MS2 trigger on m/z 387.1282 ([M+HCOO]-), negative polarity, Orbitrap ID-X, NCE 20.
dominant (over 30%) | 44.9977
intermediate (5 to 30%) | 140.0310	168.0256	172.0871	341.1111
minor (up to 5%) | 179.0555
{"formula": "C18H16F2N4O", "smiles": "Cc1cc(NC(=O)NCc2ccc(F)c(F)c2)nn1-c1ccccc1"}
